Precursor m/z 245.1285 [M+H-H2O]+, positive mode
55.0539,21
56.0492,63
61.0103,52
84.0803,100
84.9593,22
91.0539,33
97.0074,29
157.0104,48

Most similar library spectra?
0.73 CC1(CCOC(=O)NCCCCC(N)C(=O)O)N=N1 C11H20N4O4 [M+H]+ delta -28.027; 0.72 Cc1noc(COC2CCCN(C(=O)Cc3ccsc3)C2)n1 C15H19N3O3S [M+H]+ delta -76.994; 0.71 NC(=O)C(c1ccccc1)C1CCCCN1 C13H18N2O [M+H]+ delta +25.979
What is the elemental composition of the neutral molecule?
C14H18N2O3
Top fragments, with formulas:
91.0539 C7H7+; 84.0803 C5H10N+; 56.0492 C3H6N+
Proposed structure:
Cc1cccc(NC(=O)N2CCCC(C(=O)O)C2)c1
Which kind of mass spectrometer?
Orbitrap ID-X
Collision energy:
NCE 60
